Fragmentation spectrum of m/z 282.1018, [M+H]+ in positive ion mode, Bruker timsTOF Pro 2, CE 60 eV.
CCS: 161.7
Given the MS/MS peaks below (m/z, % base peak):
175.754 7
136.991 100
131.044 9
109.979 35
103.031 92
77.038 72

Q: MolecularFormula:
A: C13H16ClN3O2
Q: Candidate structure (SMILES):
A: N1(c2ncc(C#N)cc2Cl)CCC(C(CO)CO)C1
